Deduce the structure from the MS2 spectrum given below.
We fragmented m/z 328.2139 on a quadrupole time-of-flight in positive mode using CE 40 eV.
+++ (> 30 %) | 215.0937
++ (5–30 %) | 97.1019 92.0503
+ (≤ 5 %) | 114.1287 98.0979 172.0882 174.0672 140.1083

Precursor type [M+H]+; M(neutral) = 328.2139 - 1.0073 = 327.2066 Da.
Searched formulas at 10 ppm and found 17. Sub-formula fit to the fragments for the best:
C18H25N5O +2.2 ppm, 100%
C16H30N3O2P -2.9 ppm, 95%
C17H30ClN3O -3.4 ppm, 95%
C18H33NS2 +3.6 ppm, 92%
C17H29NO5 +6.3 ppm, 95%
C18H25N5O (+2.2 ppm, RDBE 9) gives the best fit to the product ions.
Here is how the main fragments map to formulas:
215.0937 C11H11N4O+, loss of C7H15N
114.1287 C7H16N+, loss of C11H10N4O
98.0979 C6H12N+, loss of C12H14N4O
97.1019 C7H13+, loss of C11H13N5O
92.0503 C6H6N+, loss of C12H20N4O
Substructure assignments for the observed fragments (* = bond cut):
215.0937 *C(=O)Nc1cc(C)nn1-c1cc(C)ccn1
114.1287 *N1CC(C)CC1(C)C
97.1019 *CC(C)CC(*)(C)C
92.0503 *c1cc(C)ccn1
The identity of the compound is Cc1ccnc(-n2nc(C)cc2NC(=O)N2CC(C)CC2(C)C)c1, formula C18H25N5O.
